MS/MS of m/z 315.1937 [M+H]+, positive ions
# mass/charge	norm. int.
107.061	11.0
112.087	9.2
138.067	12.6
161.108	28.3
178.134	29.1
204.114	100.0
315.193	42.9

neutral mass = 314.1855
formula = C16H22N6O
smiles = C1(NC(=O)Nc2cnn(CC)c2)CCN(c2ccccn2)CC1
instrument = Bruker timsTOF Pro 2
collision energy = 20 eV
ccs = 179.0
